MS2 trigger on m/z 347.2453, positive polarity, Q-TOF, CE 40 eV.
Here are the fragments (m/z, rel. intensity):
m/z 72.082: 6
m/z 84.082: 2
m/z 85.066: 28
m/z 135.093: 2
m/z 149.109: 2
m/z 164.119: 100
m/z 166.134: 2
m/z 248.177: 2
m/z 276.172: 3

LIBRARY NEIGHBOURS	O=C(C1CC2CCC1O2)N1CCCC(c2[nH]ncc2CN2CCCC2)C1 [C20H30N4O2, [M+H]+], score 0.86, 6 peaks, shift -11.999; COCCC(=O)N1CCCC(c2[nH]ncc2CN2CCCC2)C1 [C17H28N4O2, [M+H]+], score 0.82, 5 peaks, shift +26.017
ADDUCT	[M+H]+
CANDIDATE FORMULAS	C16H31FN4O3 (0.0 ppm), C19H30N4O2 (+3.3 ppm), C14H31ClN8 (+5.8 ppm), C18H34O6 (+7.2 ppm); 15 CHNOPSFCl formulas within 10 ppm
FORMULA	C19H30N4O2
FRAGMENTS	164.119 C9H14N3+, 85.066 C5H9O+, 72.082 C4H10N+
DIAGNOSTIC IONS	84.082 = tetrahydropyridinium (piperidine type)
GROUPS	amide, tertiary amine, piperidine, pyrrolidine, pyrazole
SMILES	CC1CCOC1C(=O)N1CCCC(c2[nH]ncc2CN2CCCC2)C1
